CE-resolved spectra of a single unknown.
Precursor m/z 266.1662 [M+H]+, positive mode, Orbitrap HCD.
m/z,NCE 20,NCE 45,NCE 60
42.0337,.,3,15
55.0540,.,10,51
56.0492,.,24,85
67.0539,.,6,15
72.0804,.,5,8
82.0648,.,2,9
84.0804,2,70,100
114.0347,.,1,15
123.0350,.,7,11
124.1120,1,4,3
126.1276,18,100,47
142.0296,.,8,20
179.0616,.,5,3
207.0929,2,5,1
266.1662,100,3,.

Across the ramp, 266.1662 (C14H21FN3O+) is the base peak at the low end and 84.0804 (C5H10N+) at the high end.
Q: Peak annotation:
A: 126.1276 C8H16N+; 123.0350 C6H4FN2+; 84.0804 C5H10N+; 67.0539 C5H7+; 56.0492 C3H6N+; 55.0540 C4H7+; 42.0337 C2H4N+
Q: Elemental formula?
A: C14H20FN3O
Q: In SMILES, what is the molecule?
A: CC(C)N1CCC(NC(=O)c2ccc(F)cn2)CC1
